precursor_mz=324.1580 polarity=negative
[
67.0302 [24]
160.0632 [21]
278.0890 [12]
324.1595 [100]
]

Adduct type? [M-H]-. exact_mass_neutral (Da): 325.1651. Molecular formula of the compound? C16H19N7O. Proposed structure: OC1CC(Cn2cccn2)CC1Nc1nccc(-n2ccnc2)n1. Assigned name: rac-(1R,2R)-2-{[4-(1H-imidazol-1-yl)pyrimidin-2-yl]amino}-4-[(1H-pyrazol-1-yl)methyl]cyclopentan-1-ol. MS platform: Orbitrap ID-X. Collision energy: NCE 20%.
